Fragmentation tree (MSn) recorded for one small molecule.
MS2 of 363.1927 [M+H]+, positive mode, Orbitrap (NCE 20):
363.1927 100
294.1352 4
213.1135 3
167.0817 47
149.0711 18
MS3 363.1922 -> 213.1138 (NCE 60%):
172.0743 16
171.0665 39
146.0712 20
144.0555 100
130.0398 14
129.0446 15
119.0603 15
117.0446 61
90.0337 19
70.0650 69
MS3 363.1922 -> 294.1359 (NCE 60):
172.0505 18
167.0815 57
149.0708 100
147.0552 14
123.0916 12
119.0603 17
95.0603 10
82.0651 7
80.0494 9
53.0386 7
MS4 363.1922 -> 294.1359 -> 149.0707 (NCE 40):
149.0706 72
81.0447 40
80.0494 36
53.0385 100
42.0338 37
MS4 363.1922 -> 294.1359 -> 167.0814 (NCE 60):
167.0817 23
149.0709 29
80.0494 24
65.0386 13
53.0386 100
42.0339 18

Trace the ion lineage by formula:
C20H23N6O+ -(C8H10N2O)-> C12H13N4+
C20H23N6O+ -(C4H7N)-> C16H16N5O+ -(C8H7N3)-> C8H9N2O+
MolecularFormula:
C20H22N6O
Connectivity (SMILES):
Cn1nc(C(=O)Nc2nc3ccccc3nc2N2CCCC2)cc1C1CC1
